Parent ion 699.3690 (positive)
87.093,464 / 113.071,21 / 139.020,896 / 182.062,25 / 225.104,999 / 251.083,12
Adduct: [2M+H]+
Formula: C18H24FN3O3
Rdbe: 8
Groups: amide; phenol; urea; benzene ring; piperazine; aryl fluoride
Smiles: O=C(NC1CCCCC1)N1CCN(C(=O)c2ccc(O)cc2F)CC1
Instrument: Bruker timsTOF Pro 2
Collision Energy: 60 eV
Ccs: 264.2
